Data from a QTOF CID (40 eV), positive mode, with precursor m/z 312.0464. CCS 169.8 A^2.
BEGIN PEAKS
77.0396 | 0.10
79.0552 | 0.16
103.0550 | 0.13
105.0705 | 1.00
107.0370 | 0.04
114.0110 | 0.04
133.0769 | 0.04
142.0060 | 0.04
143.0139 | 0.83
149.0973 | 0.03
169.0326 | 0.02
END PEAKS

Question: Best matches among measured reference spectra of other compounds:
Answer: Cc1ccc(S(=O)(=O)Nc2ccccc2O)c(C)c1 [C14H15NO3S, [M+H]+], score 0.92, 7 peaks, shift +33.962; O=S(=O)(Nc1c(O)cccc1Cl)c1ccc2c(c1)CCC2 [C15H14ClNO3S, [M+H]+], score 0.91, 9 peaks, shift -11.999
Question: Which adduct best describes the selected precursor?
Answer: [M+H]+
Question: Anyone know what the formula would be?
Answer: C14H14ClNO3S
Question: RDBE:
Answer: 8
Question: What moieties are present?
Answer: phenol, aniline nitrogen, sulfonamide, benzene ring, aryl chloride
Question: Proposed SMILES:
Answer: Cc1ccc(S(=O)(=O)Nc2c(O)cccc2Cl)cc1C
